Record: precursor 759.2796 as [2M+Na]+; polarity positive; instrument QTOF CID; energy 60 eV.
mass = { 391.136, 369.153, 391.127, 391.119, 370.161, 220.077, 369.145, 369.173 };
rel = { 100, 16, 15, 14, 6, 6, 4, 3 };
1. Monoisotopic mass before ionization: 368.1449
2. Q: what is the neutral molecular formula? C20H18F2N4O
